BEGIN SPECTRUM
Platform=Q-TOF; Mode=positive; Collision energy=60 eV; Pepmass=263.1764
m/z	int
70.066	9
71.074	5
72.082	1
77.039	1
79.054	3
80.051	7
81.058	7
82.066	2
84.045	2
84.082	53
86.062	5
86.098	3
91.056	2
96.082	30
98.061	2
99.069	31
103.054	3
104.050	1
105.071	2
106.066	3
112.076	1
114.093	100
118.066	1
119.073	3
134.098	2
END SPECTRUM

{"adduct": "[M+H]+", "formula": "C15H22N2O2", "smiles": "CCc1cccc(NC(=O)CN2CCOC(C)C2)c1"}
